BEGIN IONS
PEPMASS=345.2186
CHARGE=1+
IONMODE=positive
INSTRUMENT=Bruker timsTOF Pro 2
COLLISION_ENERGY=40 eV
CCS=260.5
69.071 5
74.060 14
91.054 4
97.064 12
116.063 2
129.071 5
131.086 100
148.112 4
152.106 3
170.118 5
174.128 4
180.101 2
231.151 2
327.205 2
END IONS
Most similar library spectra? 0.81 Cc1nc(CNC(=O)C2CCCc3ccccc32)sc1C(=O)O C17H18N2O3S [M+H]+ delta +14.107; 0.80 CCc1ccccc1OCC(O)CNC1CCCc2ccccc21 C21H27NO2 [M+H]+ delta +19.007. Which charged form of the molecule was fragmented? [M+H]+. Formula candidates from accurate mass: C20H28N2O3 (+3.9 ppm), C17H32N2O3S (-5.9 ppm), C14H29N6O2P (+6.9 ppm); 27 CHNOPSFCl formulas within 10 ppm. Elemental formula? C20H28N2O3. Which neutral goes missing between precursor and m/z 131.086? C10H18N2O3. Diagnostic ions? 91.054 = benzyl/tropylium. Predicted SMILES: CC(O)C(NC(=O)C1CCCC1)C(=O)NCC1CCc2ccccc21.
